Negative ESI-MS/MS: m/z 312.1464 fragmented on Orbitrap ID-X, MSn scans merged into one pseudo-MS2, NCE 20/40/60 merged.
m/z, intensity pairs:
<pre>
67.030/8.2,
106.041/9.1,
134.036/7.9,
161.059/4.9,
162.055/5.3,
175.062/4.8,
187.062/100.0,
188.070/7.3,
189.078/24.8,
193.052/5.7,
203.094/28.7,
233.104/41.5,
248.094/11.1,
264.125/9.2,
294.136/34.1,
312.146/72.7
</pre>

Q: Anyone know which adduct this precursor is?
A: [M-H]-
Q: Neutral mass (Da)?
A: 313.1539
Q: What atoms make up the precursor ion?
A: C16H18N5O2-
Q: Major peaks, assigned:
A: 294.136 C16H16N5O-, 233.104 C11H13N4O2-, 187.062 C9H7N4O-
Q: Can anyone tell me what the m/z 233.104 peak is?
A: C11H13N4O2-
Q: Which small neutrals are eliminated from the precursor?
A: H2O (water) to 294.136
Q: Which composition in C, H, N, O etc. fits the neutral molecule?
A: C16H19N5O2
Q: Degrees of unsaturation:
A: 10
Q: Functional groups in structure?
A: amide; pyridine; morpholine; pyrimidine
Q: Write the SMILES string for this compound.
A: Cc1nc(N2CCOCC2)nc(C)c1NC(=O)c1ccncc1
